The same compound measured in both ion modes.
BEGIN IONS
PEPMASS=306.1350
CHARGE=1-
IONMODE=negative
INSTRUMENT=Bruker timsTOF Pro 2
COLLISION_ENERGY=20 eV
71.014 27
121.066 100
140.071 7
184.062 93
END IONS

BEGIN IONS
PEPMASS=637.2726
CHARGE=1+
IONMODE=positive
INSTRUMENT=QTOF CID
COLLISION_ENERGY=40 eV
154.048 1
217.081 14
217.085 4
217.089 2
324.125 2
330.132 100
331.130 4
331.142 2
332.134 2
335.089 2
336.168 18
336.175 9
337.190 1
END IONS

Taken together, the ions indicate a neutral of 307.1423 from 306.1350 as [M-H]-, 307.1417 from 637.2726 as [2M+Na]+.
Formula	C16H21NO5
Fragments	from the [M-H]- precursor, 184.062 C8H10NO4-, 140.071 C7H10NO2-, 121.066 C8H9O-, 71.014 C3H3O2-
Smiles	N1(C(=O)CCOc2cc(C)cc(C)c2)CCOCC1C(=O)O
